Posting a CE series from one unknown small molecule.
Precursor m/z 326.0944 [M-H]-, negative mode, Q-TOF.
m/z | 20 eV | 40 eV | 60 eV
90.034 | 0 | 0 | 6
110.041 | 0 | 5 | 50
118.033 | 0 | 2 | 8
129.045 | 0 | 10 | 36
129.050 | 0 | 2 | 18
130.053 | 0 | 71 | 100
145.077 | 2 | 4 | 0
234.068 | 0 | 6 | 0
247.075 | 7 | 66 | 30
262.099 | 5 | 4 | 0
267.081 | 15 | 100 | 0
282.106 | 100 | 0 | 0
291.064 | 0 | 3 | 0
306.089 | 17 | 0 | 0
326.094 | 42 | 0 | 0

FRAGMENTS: 306.089 C17H12N3O3-; 282.106 C16H13FN3O-; 129.045 C8H5N2-; 110.041 C6H5FN-
FORMULA: C17H14FN3O3
SMILES: Cc1nc2cc(C(=O)Nc3cc(C(=O)O)ccc3F)ccc2n1C
